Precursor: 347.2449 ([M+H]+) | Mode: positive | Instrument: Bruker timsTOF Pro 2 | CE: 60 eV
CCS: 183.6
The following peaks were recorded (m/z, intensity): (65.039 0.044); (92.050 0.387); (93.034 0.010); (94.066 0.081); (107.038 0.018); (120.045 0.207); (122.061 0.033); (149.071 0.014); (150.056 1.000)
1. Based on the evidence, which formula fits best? C19H30N4O2
2. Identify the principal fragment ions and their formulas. 150.056 C8H8NO2+; 122.061 C7H8NO+; 120.045 C7H6NO+; 94.066 C6H8N+; 92.050 C6H6N+; 65.039 C5H5+
3. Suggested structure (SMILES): COc1nc(C)ccc1C(=O)N1CCCCC(N2CCN(C)CC2)C1
